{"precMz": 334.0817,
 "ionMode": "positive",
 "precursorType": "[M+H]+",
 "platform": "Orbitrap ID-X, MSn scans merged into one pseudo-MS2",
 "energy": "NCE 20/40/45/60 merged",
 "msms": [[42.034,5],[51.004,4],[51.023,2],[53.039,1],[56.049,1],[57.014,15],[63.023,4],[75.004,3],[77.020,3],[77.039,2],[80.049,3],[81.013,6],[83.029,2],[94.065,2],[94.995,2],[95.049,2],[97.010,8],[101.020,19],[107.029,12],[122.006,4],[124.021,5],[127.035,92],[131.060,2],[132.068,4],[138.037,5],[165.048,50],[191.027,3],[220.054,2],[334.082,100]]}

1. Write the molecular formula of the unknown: C16H13F2N3OS
2. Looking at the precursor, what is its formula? C16H14F2N3OS+
3. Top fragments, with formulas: 191.027 C9H7N2OS+, 165.048 C8H9N2S+, 127.035 C7H5F2+, 107.029 C7H4F+, 42.034 C2H4N+
4. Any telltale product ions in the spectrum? 77.039 = phenyl
5. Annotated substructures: amide; benzene ring; thiophene; pyrazole; aryl fluoride
6. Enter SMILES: Cn1nc(-c2cccs2)cc1C(=O)NCc1ccc(F)cc1F
